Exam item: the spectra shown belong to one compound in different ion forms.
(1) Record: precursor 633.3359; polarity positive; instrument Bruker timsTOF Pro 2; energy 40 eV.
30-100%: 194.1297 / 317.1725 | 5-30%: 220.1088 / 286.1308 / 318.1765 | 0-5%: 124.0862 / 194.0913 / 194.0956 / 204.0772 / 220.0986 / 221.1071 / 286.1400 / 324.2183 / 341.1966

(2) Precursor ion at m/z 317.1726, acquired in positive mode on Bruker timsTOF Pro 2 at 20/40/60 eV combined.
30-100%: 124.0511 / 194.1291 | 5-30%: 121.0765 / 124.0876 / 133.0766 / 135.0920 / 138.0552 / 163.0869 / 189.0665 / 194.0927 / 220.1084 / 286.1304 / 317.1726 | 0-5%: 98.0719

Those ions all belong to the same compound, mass 316.1643 from 633.3359 as [2M+H]+, 316.1653 from 317.1726 as [M+H]+.
FORMULA	C15H20N6O2
FRAGMENTS	from the [2M+H]+ precursor, 317.1725 C15H21N6O2+; 286.1308 C14H16N5O2+; 220.1088 C11H14N3O2+; 194.1297 C10H16N3O+; 124.0862 C6H10N3+
SMILES	Cn1ccnc1NC(=O)C1CCC(=O)N(C)C1c1nccn1C
